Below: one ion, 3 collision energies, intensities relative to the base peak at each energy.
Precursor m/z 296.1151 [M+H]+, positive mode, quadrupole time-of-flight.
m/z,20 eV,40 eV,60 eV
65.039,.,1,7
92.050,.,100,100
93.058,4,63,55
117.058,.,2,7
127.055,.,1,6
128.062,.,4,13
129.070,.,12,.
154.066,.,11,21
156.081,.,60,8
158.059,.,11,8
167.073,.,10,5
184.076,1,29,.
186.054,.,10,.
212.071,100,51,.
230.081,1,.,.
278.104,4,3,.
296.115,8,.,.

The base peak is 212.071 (C13H10NO2+) when the collision energy is low and 92.050 (C6H6N+) when it is high.
FRAGMENTS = 212.071 C13H10NO2+; 184.076 C12H10NO+; 156.081 C11H10N+; 154.066 C11H8N+; 93.058 C6H7N+; 92.050 C6H6N+
FORMULA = C15H13N5O2
SMILES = O=C(Nc1nnc[nH]1)c1cccc(OCc2cccnc2)c1
